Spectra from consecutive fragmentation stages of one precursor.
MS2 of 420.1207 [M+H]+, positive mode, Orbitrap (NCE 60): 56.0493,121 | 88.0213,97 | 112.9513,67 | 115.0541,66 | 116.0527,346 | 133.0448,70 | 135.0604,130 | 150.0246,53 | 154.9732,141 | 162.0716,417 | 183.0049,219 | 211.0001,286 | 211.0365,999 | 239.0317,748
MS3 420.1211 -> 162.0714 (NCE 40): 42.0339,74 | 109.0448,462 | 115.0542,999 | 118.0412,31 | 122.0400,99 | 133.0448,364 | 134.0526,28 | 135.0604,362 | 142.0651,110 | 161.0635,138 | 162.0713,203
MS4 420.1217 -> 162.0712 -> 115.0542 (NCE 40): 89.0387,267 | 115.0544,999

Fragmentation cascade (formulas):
C20H23FN3O2S2+ -(C10H14N2O2S2)-> C10H9FN+ -(CH2FN)-> C9H7+
{"formula": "C20H22FN3O2S2", "smiles": "CCN(CC)c1nc2sc(C(=O)N3CCC(O)(c4ccc(F)cc4)C3)cc2s1"}
